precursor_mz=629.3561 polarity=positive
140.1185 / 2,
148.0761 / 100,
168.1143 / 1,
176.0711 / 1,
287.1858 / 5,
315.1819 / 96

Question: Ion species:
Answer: [2M+H]+
Question: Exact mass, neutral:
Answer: 314.1743
Question: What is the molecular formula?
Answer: C17H22N4O2
Question: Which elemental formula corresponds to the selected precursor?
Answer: C34H45N8O4+
Question: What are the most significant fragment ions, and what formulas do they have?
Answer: 315.1819 C17H23N4O2+; 287.1858 C16H23N4O+; 148.0761 C9H10NO+
Question: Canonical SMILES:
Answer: CC(C)Cn1cc(NC(=O)C2NCCOc3ccccc32)cn1
Question: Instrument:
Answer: Bruker timsTOF Pro 2
Question: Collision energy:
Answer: 40 eV
Question: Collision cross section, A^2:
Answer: 255.5
